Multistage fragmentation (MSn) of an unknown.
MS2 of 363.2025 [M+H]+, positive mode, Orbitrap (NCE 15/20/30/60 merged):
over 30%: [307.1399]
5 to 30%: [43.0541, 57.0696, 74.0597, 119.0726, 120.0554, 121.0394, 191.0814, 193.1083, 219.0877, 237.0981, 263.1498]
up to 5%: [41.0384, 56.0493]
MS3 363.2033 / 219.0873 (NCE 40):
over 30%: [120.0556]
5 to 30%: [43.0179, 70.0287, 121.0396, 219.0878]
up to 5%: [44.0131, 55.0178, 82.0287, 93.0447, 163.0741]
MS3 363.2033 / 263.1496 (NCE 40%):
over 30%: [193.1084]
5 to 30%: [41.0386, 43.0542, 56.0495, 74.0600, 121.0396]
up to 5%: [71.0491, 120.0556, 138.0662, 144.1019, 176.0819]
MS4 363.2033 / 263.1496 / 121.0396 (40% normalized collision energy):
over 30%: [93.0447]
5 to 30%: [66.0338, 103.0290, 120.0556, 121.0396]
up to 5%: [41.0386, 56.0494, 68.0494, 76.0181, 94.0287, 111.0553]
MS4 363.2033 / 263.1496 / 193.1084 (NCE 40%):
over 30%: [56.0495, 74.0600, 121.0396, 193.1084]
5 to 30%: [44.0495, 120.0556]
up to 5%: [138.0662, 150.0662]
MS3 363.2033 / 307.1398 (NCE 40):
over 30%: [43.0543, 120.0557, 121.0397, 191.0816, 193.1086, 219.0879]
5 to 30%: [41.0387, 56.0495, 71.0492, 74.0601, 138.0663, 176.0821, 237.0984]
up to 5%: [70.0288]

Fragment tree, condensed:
C18H27N4O4+, minus C8H16O2 gives C10H11N4O2+
C18H27N4O4+, minus C5H8O2 gives C13H19N4O2+, minus C7H14N2O gives C6H5N2O+
C18H27N4O4+, minus C5H8O2 gives C13H19N4O2+, minus C4H6O gives C9H13N4O+
C18H27N4O4+, minus C4H8 gives C14H19N4O4+
formula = C18H26N4O4
smiles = CC(C)C(=O)Nc1ncccc1C(=O)NC1CN(C(=O)OC(C)(C)C)C1
